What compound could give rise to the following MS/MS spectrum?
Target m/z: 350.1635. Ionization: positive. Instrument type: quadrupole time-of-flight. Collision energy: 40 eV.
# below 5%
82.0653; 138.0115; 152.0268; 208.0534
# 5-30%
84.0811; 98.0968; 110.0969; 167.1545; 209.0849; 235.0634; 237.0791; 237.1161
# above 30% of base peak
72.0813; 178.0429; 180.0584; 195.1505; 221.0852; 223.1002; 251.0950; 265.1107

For [M+H]+ the neutral molecule weighs 350.1635 - 1.0073 = 349.1562.
Elemental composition C18H24ClN3O2 (+1.5 ppm, RDBE 8), picked from 52 formulas within 10 ppm.
Assigned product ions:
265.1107 C14H18ClN2O+, loss of C4H7NO
251.0950 C13H16ClN2O+, loss of C5H9NO
223.1002 C12H16ClN2+, loss of C6H9NO2
180.0584 C10H11ClN+, loss of C8H14N2O2
178.0429 C10H9ClN+, loss of C8H16N2O2
Everything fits 4-[1-(2-chlorophenyl)-2-oxopiperidin-3-yl]-1-ethyl-1,4-diazepan-2-one, C18H24ClN3O2, SMILES N1(c2ccccc2Cl)CCCC(N2CCCN(CC)C(=O)C2)C1=O.
